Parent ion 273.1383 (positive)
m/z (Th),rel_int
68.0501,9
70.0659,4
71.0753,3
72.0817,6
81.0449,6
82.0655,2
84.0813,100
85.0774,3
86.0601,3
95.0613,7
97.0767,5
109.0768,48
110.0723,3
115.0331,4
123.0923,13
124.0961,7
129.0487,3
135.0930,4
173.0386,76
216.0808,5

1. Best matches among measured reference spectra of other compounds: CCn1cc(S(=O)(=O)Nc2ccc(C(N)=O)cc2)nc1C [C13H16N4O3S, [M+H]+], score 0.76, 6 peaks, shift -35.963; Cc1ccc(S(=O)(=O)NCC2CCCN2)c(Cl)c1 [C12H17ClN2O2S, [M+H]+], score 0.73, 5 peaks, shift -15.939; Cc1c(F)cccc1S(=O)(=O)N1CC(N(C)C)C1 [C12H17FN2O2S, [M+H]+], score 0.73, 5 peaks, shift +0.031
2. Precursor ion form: [M+H]+
3. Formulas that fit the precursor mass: C11H17F5N2 (-0.6 ppm), C11H20N4O2S (+1.2 ppm), C6H21ClN8S (+4.3 ppm), C13H21ClN2O2 (+6.9 ppm); 17 CHNOPSFCl formulas within 10 ppm
4. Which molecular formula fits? C11H20N4O2S
5. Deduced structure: CCn1cc(S(=O)(=O)N2CC(N(C)C)C2)nc1C
6. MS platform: Bruker timsTOF Pro 2
7. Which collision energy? 40 eV
8. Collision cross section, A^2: 162.7
